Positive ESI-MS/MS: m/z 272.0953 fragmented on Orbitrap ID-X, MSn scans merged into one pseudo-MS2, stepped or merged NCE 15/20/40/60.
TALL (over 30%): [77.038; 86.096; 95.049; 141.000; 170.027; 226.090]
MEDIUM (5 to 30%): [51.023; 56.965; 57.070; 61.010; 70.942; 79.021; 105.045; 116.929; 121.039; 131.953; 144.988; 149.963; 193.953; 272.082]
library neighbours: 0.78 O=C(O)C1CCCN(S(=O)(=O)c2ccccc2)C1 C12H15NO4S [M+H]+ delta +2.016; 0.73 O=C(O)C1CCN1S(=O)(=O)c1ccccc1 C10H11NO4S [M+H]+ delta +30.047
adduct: [M+H]+
candidate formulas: C10H11F2N5O2 (-0.2 ppm), C12H17NO4S (+0.7 ppm), C7H18ClN5O2S (+3.9 ppm); 12 CHNOPSFCl formulas within 5 ppm
formula: C12H17NO4S
diagnostic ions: 77.038 = phenyl; 57.070 = butyl cation
rdbe: 5
smiles: CC(C)CN(CC(=O)O)S(=O)(=O)c1ccccc1
